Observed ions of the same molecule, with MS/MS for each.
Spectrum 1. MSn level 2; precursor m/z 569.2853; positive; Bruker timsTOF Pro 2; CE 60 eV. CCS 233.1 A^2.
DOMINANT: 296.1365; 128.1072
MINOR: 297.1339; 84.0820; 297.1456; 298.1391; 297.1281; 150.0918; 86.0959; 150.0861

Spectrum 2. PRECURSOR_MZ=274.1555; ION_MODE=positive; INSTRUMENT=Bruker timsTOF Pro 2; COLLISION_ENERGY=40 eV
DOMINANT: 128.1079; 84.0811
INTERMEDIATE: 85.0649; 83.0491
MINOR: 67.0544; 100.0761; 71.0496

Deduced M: 273.1480 from 569.2853 as [2M+Na]+, 273.1482 from 274.1555 as [M+H]+.
{"formula": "C15H19N3O2", "fragments": "from the [M+H]+ precursor, 128.1079 C7H14NO+, 85.0649 C5H9O+, 84.0811 C5H10N+, 83.0491 C5H7O+, 67.0544 C5H7+", "smiles": "C(C1CCCO1)N(C)Cc1nnc(-c2ccccc2)o1"}
